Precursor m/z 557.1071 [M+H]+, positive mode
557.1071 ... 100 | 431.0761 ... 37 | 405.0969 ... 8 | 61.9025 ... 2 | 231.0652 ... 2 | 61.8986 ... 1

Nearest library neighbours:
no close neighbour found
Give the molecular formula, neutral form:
C30H20O11
Peak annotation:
431.0761 C24H15O8+, 405.0969 C23H17O7+
Degree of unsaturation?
21
Which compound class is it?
Biflavonoids and polyflavonoids
Give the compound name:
3'-Hydroxy-Volkensiflavon
Top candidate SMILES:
O=C1c2c(O)cc(O)cc2OC(c2ccc(O)c(O)c2)C1c1c(O)cc(O)c2c(=O)cc(-c3ccc(O)cc3)oc12
Anyone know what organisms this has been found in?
Garcinia nervosa
MS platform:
Orbitrap ID-X
Collision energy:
20% (normalized)
